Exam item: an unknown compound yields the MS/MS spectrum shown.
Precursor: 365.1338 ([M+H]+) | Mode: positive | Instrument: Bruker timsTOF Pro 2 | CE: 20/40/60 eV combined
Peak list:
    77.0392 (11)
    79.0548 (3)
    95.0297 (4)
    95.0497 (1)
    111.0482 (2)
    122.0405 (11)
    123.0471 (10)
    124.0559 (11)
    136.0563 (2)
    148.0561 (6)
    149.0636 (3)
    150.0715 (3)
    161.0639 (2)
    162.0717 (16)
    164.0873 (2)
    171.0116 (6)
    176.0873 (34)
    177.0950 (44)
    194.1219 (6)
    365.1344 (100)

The [M+H]+ assignment implies a neutral mass of 365.1338 - 1.0073 = 364.1265 Da.
Accurate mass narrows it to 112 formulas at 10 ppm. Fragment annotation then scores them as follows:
C18H19ClF2N4 -0.3 ppm, 100%
C11H21FN8OS2 +0.4 ppm, 100%
C13H16F4N6O2 -1.5 ppm, 100%
C16H15F3N6O +1.6 ppm, 100%
C18H21FN2O3S +2.3 ppm, 100%
C18H21FN2O3S or C18H19ClF2N4? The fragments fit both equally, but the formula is C18H21FN2O3S (+2.3 ppm, RDBE 9).
What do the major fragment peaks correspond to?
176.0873 C11H11FN+, loss of C7H11NO3S
171.0116 C7H7O3S+, loss of C11H15FN2
162.0717 C10H9FN+, loss of C8H13NO3S
148.0561 C9H7FN+, loss of C9H15NO3S
124.0559 C7H7FN+, loss of C11H15NO3S
122.0405 C7H5FN+, loss of C11H17NO3S
95.0297 C6H4F+, loss of C12H18N2O3S
Solution: N-{[1-(4-fluorophenyl)pyrrolidin-3-yl]methyl}-2-methoxybenzene-1-sulfonamide (C18H21FN2O3S), SMILES COc1ccccc1S(=O)(=O)NCC1CCN(c2ccc(F)cc2)C1.
